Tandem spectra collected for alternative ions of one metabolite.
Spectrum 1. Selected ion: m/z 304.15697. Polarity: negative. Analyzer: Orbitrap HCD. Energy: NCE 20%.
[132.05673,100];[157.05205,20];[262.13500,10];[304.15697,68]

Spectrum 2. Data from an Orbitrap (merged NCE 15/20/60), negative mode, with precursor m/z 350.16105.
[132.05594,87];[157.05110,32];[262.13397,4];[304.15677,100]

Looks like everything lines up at 305.1642 from 304.15697 as [M-H]-; 305.1628 from 350.16105 as [M+HCOO]- neutral.
Write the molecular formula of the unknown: C18H19N5. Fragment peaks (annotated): from the [M-H]- precursor, 262.13500 C17H16N3-, 157.05205 C8H5N4-, 132.05673 C7H6N3-. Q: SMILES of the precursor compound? CC(C)c1ccc(C2N=C(N)Nc3nc4ccccc4n32)cc1.
